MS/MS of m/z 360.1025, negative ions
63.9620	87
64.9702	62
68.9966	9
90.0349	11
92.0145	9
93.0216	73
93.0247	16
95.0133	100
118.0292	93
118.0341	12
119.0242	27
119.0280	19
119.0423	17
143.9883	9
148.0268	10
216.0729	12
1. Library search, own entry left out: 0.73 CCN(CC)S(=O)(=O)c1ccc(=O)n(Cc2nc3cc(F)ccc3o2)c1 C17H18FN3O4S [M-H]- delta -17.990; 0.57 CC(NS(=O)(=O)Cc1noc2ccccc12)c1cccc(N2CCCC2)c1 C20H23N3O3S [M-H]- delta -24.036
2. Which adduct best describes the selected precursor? [M-H]-
3. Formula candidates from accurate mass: C17H19N3O4S (+0.4 ppm), C19H20ClNO4 (+4.7 ppm), C10H19F3N5O4P (-8.0 ppm), C14H29Cl2NOS2 (+8.3 ppm), C17H20ClN5S (-8.4 ppm); 93 CHNOPSFCl formulas within 10 ppm
4. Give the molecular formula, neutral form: C17H19N3O4S
5. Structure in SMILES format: CCN(CC)S(=O)(=O)c1ccc(=O)n(Cc2nc3ccccc3o2)c1
6. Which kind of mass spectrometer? Bruker timsTOF Pro 2
7. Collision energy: 60 eV
8. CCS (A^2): 180.5
